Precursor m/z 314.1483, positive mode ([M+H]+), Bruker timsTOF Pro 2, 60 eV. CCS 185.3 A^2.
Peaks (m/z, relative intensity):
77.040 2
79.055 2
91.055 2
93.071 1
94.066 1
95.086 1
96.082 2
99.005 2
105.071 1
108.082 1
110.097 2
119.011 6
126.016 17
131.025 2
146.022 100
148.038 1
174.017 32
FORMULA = C15H18F3N3O
SMILES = C1CC2(CCCNC2)CN1C(=O)c1cnccc1C(F)(F)F
